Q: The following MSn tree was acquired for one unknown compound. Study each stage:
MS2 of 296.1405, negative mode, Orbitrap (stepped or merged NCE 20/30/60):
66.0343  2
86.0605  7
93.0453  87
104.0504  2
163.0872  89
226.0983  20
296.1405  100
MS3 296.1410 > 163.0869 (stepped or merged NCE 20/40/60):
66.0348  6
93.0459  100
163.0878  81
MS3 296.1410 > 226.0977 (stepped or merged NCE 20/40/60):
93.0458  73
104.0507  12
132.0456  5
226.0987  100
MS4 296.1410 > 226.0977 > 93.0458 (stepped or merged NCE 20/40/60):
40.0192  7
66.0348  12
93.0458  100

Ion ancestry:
C17H18N3O2- -(C8H7NO)-> C9H11N2O-
C17H18N3O2- -(C4H6O)-> C13H12N3O- -(C8H7NO)-> C5H5N2-
{"adduct": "[M-H]-", "formula": "C17H19N3O2", "smiles": "CC(C)C(=O)Nc1cc(C(=O)NCc2ccccc2)ccn1"}
